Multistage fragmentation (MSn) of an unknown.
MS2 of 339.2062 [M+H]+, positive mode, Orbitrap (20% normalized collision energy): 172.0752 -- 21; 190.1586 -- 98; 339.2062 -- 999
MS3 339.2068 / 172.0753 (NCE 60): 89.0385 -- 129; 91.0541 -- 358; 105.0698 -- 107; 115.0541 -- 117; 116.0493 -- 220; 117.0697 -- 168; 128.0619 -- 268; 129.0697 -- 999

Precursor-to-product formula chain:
C21H27N2O2+, minus C10H17NO gives C11H10NO+
Formula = C21H26N2O2
Smiles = CCc1ccc(C2CCCN(C(=O)CCc3ccc(=O)[nH]c3)C2)cc1
Name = 5-{3-[3-(4-ethylphenyl)piperidin-1-yl]-3-oxopropyl}-1,2-dihydropyridin-2-one
